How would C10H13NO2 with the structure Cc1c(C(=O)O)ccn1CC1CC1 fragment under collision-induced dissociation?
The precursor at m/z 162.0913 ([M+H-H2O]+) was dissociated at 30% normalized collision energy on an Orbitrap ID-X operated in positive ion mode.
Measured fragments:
strong (>30%): 55.054 108.044
medium (5-30%): 162.091 70.065
weak (<5%): 53.038 86.003
